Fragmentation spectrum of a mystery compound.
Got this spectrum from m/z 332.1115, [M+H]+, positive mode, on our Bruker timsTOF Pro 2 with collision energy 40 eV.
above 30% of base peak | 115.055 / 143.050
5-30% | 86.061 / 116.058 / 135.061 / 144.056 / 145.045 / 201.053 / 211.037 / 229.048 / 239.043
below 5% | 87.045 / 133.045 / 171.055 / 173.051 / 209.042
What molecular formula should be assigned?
C15H16F3NO4
Q: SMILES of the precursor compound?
C1C(C(=O)NCCCC(=O)O)C1c1ccccc1OC(F)(F)F
